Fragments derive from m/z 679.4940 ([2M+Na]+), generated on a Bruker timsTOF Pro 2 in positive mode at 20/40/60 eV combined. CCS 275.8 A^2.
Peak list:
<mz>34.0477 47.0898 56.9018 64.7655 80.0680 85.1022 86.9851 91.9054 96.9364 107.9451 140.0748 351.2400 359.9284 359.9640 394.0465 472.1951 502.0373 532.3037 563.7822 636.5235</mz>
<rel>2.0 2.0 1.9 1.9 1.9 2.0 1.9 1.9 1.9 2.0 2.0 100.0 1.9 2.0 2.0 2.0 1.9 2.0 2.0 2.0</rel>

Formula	C21H32N2O
Fragments	351.2400 C21H32N2NaO+
Groups	amide; secondary amine; benzene ring; piperidine; pyrrolidine
Smiles	CC(C)Cc1ccc(CC(=O)N2CCC(C3CCNC3)CC2)cc1
